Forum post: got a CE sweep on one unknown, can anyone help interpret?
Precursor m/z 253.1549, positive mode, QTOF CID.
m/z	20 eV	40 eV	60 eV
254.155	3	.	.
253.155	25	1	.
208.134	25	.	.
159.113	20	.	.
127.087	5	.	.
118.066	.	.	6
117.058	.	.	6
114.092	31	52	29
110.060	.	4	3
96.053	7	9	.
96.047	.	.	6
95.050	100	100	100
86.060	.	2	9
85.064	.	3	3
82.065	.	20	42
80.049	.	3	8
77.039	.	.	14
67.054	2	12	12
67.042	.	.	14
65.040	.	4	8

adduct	[M+H]+
fragments	208.134 C12H18NO2+; 159.113 C7H15N2O2+; 114.092 C6H12NO+; 95.050 C6H7O+; 82.065 C5H8N+; 77.039 C6H5+; 67.054 C5H7+; 67.042 C4H5N+
formula	C13H20N2O3
name	2-(methoxymethyl)-1-[(3-methylfuran-2-yl)methyl]pyrrolidine-2-carboxamide
smiles	Cc1ccoc1CN1CCCC1(COC)C(N)=O
